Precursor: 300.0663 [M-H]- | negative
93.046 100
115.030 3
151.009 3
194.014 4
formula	C14H12ClN5O
fragments	194.014 C8H5ClN3O-, 115.030 C7H3N2-, 93.046 C5H5N2-
smiles	O=C(c1cnn2cccc(Cl)c12)N1CCc2nc[nH]c2C1
name	4-chloro-3-{3H,4H,5H,6H,7H-imidazo[4,5-c]pyridine-5-carbonyl}pyrazolo[1,5-a]pyridine
instrument	Bruker timsTOF Pro 2
collision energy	40 eV
ccs	170.3
